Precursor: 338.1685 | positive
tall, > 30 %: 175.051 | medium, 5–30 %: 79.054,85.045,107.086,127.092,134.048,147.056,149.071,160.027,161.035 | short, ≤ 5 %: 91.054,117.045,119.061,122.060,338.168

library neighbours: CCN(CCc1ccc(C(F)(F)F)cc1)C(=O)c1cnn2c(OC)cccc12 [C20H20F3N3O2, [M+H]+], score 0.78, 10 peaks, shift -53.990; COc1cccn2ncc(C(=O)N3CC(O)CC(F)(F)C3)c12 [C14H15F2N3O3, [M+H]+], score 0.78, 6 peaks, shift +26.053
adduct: [M+H]+
candidate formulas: C17H21F2N3O2 (+3.1 ppm), C11H23F4N3O4 (-3.7 ppm), C22H24ClN (+4.4 ppm), C14H25ClF5N (+4.9 ppm), C13H28N3O3PS (+6.9 ppm); 35 CHNOPSFCl formulas within 10 ppm
formula: C17H21F2N3O2
precursor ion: C17H22F2N3O2+
smiles: C1CC(F)(F)CCC1CCNC(=O)c1cnn2c(OC)cccc12
instrument: Bruker timsTOF Pro 2
collision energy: 40 eV
ccs: 185.7
